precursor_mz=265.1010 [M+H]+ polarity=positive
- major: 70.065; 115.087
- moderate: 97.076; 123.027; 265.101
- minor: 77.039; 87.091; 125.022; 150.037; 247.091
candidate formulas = C13H16N2O2S (+1.8 ppm), C8H17ClN6S (+5.0 ppm), C12H21ClO2S (-5.1 ppm), C9H16N2O7 (-7.7 ppm); 24 CHNOPSFCl formulas within 10 ppm
formula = C13H16N2O2S
neutral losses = H2O (water) to 247.091
diagnostic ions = 77.039 = phenyl
smiles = O=C(CSc1ccccc1)NC1CCCNC1=O
instrument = Bruker timsTOF Pro 2
collision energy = stepped 20/40/60 eV
ccs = 157.1
